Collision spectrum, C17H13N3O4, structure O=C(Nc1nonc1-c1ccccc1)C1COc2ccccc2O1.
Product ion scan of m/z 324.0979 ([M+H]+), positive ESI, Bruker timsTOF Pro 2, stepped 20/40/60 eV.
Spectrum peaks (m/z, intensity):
m_z = 135.045; RelativeIntensity = 100; ann = C8H7O2+
m_z = 77.039; RelativeIntensity = 43; ann = C6H5+
m_z = 120.045; RelativeIntensity = 26; ann = C7H6NO+
m_z = 105.034; RelativeIntensity = 15; ann = C7H5O+
m_z = 324.099; RelativeIntensity = 13; ann = C17H14N3O4+
m_z = 107.050; RelativeIntensity = 12; ann = C7H7O+
m_z = 186.079; RelativeIntensity = 10
m_z = 162.067; RelativeIntensity = 8; ann = C8H8N3O+
m_z = 294.100; RelativeIntensity = 7
m_z = 103.042; RelativeIntensity = 5; ann = C7H5N+
m_z = 79.054; RelativeIntensity = 4; ann = C6H7+
m_z = 109.029; RelativeIntensity = 4; ann = C6H5O2+
m_z = 133.052; RelativeIntensity = 4; ann = C8H7NO+
m_z = 81.033; RelativeIntensity = 4; ann = C5H5O+
m_z = 145.040; RelativeIntensity = 4; ann = C8H5N2O+
m_z = 132.069; RelativeIntensity = 3
CCS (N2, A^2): 165.7
